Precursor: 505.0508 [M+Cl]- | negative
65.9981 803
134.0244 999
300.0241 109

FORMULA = C20H12F6N4O3
FRAGMENTS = 134.0244 C7H4NO2-; 65.9981 C3NO-
SMILES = O=C(Nc1cnn(Cc2ccc(C(F)(F)F)cc2C(F)(F)F)c1)c1cc(-c2ccco2)on1
NAME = Ceapin-A7
INSTRUMENT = Orbitrap ID-X
COLLISION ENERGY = NCE 60%
